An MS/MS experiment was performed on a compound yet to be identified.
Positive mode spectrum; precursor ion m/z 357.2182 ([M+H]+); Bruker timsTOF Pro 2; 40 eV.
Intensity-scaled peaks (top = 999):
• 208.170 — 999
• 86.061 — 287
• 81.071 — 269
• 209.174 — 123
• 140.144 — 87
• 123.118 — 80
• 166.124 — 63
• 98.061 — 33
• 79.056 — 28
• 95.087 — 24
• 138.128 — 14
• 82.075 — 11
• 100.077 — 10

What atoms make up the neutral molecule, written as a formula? C21H28N2O3
Structural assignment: COc1cc(C#N)ccc1OCCCC(=O)N1CCCC2CCCCC21
